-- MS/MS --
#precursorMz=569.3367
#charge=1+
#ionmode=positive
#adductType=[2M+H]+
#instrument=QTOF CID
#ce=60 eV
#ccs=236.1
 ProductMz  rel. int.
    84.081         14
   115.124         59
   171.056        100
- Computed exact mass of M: 284.1637
- Molecular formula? C16H20N4O
- Precursor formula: C32H41N8O2+
- Identify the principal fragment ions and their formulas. 171.056 C10H7N2O+; 115.124 C6H15N2+; 84.081 C5H10N+
- Structure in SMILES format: CNCC1CCN(C(=O)c2c[nH]nc2-c2ccccc2)C1
